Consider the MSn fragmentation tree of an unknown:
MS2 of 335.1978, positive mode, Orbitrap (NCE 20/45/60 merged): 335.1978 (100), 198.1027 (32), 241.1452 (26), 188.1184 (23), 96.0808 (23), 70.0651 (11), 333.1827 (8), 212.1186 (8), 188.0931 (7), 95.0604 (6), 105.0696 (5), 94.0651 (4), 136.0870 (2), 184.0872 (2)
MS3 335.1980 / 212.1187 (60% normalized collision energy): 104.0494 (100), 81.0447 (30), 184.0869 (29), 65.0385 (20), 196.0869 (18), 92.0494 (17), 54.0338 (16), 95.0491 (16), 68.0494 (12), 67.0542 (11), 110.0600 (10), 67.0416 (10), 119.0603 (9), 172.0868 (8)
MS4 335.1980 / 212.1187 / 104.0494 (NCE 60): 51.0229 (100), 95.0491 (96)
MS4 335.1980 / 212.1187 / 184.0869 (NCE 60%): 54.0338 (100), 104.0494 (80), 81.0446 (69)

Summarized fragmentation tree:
C19H23N6+, minus C6H9N3 gives C13H14N3+, minus C2H4 gives C11H10N3+
Question: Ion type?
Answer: [M+H]+
Question: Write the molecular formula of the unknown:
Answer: C19H22N6
Question: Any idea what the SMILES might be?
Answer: Cc1ccnc(CN2CCC(c3nc(-c4ccccc4)n[nH]3)CC2)n1
